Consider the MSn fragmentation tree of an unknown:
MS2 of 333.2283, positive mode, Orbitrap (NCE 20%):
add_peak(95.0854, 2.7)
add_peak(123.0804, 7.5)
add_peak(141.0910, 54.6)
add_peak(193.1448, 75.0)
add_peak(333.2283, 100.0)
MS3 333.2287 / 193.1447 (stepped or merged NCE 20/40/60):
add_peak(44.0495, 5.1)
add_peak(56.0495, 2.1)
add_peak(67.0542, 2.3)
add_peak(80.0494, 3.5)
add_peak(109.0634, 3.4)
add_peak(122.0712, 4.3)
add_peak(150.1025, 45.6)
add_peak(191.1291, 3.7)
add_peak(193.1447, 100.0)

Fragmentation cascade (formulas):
C18H29N4O2+, minus C8H12O2 gives C10H17N4+
ADDUCT	[M+H]+
FORMULA	C18H28N4O2
SMILES	O=C(CCC1CCCCO1)N1CCN(c2cc(C3CC3)[nH]n2)CC1
